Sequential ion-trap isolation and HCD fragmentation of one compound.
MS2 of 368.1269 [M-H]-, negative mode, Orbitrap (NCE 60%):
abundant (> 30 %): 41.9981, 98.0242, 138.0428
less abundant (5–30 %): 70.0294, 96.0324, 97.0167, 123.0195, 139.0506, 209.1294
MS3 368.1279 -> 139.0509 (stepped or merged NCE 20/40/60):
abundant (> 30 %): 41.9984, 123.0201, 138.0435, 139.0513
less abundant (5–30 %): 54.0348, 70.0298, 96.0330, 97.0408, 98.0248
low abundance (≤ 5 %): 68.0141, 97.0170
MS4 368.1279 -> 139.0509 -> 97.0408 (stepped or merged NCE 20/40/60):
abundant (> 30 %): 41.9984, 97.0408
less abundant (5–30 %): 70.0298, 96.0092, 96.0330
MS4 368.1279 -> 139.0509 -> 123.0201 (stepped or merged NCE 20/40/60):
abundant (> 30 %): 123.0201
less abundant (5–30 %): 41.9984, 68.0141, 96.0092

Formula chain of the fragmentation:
C16H22N3O5S- -(C10H15NO3S)-> C6H7N2O2- -(C2H2O)-> C4H5N2O-
C16H22N3O5S- -(C10H15NO3S)-> C6H7N2O2- -(CH4)-> C5H3N2O2-
Formula	C16H23N3O5S
Smiles	Cc1noc(C)c1S(=O)(=O)NC(=O)C1CC(=O)N(C2CCCCC2)C1
